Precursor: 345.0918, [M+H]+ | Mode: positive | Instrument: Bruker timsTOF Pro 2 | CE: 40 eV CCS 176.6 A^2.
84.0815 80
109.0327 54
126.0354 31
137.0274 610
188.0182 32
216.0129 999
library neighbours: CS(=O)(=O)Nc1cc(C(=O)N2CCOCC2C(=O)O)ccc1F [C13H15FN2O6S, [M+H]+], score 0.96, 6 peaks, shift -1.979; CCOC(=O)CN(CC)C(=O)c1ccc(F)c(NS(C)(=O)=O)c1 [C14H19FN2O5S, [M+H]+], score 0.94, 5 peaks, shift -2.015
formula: C14H17FN2O5S
fragments: 216.0129 C8H7FNO3S+; 188.0182 C7H7FNO2S+; 84.0815 C5H10N+
smiles: CC1(C(=O)O)CCCN1C(=O)c1ccc(F)c(NS(C)(=O)=O)c1
name: 1-(4-fluoro-3-methanesulfonamidobenzoyl)-2-methylpyrrolidine-2-carboxylic acid
